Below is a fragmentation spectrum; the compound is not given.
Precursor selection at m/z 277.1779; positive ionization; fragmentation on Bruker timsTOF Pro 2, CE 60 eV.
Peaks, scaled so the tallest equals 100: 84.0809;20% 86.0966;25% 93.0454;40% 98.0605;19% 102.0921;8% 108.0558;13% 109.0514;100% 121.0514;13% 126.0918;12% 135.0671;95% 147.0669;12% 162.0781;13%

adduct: [M+H]+
formula: C13H20N6O
groups: tertiary amine, aniline nitrogen, morpholine, pyrimidine
name: N-[(4-ethylmorpholin-2-yl)methyl]-5-methyl-[1,2,4]triazolo[1,5-a]pyrimidin-7-amine
smiles: CCN1CCOC(CNc2cc(C)nc3ncnn23)C1
